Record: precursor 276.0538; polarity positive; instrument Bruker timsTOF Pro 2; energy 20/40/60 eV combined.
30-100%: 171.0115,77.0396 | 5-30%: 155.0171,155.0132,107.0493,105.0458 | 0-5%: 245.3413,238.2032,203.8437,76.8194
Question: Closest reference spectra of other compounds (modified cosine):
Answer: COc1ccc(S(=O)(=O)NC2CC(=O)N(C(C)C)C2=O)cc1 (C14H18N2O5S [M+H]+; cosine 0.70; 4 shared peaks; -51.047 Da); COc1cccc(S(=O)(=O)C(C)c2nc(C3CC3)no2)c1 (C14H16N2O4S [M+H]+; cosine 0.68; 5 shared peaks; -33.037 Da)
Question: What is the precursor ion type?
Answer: [M+H]+
Question: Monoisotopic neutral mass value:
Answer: 275.0464
Question: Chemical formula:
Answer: C10H13NO6S
Question: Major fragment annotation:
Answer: 171.0115 C7H7O3S+; 155.0171 C7H7O2S+; 107.0493 C7H7O+; 77.0396 C6H5+
Question: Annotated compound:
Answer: (2R)-3-hydroxy-2-(2-methoxybenzenesulfonamido)propanoic acid
Question: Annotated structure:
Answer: COc1ccccc1S(=O)(=O)NC(CO)C(=O)O
